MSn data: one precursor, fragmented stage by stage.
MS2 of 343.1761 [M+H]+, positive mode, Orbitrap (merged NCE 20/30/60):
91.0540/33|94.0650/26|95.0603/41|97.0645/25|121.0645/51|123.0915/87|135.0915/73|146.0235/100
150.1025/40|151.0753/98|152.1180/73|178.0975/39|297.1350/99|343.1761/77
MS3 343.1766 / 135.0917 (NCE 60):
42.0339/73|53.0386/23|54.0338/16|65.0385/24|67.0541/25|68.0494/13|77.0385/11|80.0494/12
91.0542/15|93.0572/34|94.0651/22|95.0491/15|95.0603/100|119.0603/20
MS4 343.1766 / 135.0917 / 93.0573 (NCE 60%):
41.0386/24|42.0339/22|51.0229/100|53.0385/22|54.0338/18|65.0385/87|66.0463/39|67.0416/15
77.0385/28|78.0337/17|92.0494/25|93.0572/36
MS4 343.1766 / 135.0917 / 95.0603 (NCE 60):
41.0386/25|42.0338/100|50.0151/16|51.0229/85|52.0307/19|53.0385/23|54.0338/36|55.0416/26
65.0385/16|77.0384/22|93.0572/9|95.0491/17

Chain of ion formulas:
C18H23N4O3+, minus C10H12N2O3 gives C8H11N2+, minus C2H4N gives C6H7N+
C18H23N4O3+, minus C10H12N2O3 gives C8H11N2+, minus C3H4 gives C5H7N2+
formula: C18H22N4O3
smiles: CCOC(=O)c1ccc(NC(=O)N2CCC(c3cnn(C)c3)C2)cc1
